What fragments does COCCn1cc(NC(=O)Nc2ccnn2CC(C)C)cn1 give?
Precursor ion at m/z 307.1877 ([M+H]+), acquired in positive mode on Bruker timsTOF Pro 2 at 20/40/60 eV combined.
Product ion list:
# ProductMz;Intensity;ion
81.045;0.023;C4H5N2+
82.040;0.053;C3H4N3+
83.061;0.064;C4H7N2+
84.056;0.475;C3H6N3+
109.040;0.029;C5H5N2O+
110.035;0.612;C4H4N3O+
110.072;0.059;C5H8N3+
136.051;0.146;C6H6N3O+
140.119;0.273;C7H14N3+
142.098;0.666;C6H12N3O+
166.098;0.680;C8H12N3O+
168.078;0.458;C7H10N3O2+
251.126;0.399;C10H15N6O2+
307.189;1.000;C14H23N6O2+
